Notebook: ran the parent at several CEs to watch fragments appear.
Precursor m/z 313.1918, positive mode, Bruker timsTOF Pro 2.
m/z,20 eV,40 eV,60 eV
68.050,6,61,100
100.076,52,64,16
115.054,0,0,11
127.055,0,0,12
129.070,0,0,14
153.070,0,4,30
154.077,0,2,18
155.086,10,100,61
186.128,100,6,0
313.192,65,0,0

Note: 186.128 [C13H16N+] is the top peak at low CE, replaced by 68.050 [C4H6N+] once the energy is high.
PRECURSOR_TYPE: [M+H]+
What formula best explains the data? C19H24N2O2
Putative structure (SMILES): COC1CNC(C(=O)N(C)CCc2cccc3ccccc23)C1
